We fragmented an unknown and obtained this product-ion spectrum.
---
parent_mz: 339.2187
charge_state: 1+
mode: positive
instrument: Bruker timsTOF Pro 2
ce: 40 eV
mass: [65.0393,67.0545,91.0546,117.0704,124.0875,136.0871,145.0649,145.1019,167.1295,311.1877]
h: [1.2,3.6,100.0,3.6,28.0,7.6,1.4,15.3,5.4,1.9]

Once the [M+H]+ adduct is accounted for, M = 339.2187 - 1.0073 = 338.2114 Da.
Formula: C20H26N4O, +2.3 ppm, RDBE 10 (one of 24 candidates at 10 ppm).
Proposed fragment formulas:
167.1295 C8H15N4+, loss of C12H12O
145.1019 C11H13+, loss of C9H14N4O
136.0871 C7H10N3+, loss of C13H17NO
124.0875 C6H10N3+, loss of C14H17NO
117.0704 C9H9+, loss of C11H18N4O
91.0546 C7H7+, loss of C13H20N4O; benzyl/tropylium
67.0545 C5H7+, loss of C15H20N4O
Assign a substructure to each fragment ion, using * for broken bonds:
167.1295 *N(C)Cc1nnc(C2CC2)n1C
145.1019 *C1(Cc2ccccc2)CCC1
136.0871 *Cc1nnc(C2CC2)n1C
124.0875 *c1nnc(C2CC2)n1C
Everything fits 1-benzyl-N-[(5-cyclopropyl-4-methyl-4H-1,2,4-triazol-3-yl)methyl]-N-methylcyclobutane-1-carboxamide, C20H26N4O, SMILES Cn1c(CN(C)C(=O)C2(Cc3ccccc3)CCC2)nnc1C1CC1.
